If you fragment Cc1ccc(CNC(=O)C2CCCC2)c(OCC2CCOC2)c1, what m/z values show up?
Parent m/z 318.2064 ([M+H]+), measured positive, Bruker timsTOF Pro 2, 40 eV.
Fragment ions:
DOMINANT (above 30% of base peak): [135.0813, 161.0970, 172.0890, 187.1126]
INTERMEDIATE (5-30%): [69.0704, 83.0493, 105.0706, 107.0863, 121.0655, 131.0865, 133.1020, 144.0934, 146.0732, 149.0968, 159.0811, 159.1174]
